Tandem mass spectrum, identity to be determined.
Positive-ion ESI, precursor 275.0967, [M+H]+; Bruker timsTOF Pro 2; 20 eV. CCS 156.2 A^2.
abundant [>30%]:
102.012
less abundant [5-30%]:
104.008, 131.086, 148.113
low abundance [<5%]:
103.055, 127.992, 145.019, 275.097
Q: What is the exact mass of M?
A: 274.0888
Q: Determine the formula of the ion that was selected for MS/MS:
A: C13H15N4OS+
Q: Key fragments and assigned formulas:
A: 148.113 C10H14N+, 131.086 C10H11+, 127.992 C3H2N3OS+, 102.012 C2H4N3S+
Q: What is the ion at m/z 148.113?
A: C10H14N+
Q: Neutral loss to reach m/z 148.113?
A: C3HN3OS
Q: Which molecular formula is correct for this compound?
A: C13H14N4OS
Q: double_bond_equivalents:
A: 9
Q: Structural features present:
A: urea; benzene ring
Q: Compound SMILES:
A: O=C(NCC1(c2ccccc2)CC1)Nc1nncs1
